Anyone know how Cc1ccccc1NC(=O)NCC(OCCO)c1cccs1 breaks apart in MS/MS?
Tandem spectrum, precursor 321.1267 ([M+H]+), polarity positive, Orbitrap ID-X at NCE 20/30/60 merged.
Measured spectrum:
HIGH (30-100%): 126.0368. MID (5-30%): 259.0901 / 99.0259 / 97.0103 / 93.0570. LOW (0-5%): 65.0383.
